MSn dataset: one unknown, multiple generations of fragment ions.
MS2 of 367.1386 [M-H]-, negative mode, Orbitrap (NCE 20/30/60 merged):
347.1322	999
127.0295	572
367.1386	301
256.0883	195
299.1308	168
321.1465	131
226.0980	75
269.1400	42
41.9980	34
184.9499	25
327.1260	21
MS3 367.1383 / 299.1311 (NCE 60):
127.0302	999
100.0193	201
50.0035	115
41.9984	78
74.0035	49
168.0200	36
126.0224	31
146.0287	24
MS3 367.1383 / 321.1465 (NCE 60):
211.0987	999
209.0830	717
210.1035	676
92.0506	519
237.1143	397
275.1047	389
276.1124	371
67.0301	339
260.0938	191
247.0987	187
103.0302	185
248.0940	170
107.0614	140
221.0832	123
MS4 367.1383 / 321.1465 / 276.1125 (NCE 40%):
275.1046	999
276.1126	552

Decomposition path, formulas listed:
C17H18F3N4O2-, minus CH2F2O gives C16H16FN4O-
C17H18F3N4O2-, minus NO2 gives C17H18F3N3-, minus H3N3 gives C17H15F3-
What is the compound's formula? C17H19F3N4O2
Annotation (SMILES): CN1CC=C(CNC(=O)c2ccc3c(c2)[nH]c(=O)n3CC(F)(F)F)CC1
